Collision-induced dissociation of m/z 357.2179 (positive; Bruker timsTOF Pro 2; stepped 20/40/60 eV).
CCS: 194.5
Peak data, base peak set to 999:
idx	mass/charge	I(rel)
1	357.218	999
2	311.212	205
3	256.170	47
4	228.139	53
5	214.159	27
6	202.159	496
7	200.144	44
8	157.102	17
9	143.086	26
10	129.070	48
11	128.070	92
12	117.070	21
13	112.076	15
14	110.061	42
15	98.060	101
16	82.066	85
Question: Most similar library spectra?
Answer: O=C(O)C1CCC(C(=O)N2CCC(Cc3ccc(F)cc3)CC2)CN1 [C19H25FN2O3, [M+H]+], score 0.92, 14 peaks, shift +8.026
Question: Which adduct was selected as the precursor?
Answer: [M+H]+
Question: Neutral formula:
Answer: C21H28N2O3
Question: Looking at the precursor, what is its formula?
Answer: C21H29N2O3+
Question: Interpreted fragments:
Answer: 311.212 C20H27N2O+; 202.159 C14H20N+; 98.060 C5H8NO+
Question: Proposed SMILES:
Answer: O=C(O)C1CCC(C(=O)N2CCC3(CCc4ccccc4C3)CC2)CN1
